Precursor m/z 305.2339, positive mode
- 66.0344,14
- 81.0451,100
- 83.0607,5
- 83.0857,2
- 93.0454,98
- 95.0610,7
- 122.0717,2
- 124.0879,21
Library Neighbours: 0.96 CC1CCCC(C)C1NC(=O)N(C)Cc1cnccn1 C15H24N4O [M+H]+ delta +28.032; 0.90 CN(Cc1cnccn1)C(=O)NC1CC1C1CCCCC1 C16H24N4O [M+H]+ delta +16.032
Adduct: [M+H]+
Candidate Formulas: C17H28N4O (+1.0 ppm), C14H29FN4O2 (-2.7 ppm), C15H33N2O2P (-4.4 ppm), C16H32O5 (+5.4 ppm), C17H33FOS (+9.9 ppm); 8 CHNOPSFCl formulas within 10 ppm
Formula: C17H28N4O
Smiles: CC(C)CC1(CNC(=O)N(C)Cc2cnccn2)CCCC1
Name: 1-methyl-3-{[1-(2-methylpropyl)cyclopentyl]methyl}-1-[(pyrazin-2-yl)methyl]urea
Instrument: Bruker timsTOF Pro 2
Collision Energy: 60 eV
Ccs: 177.7
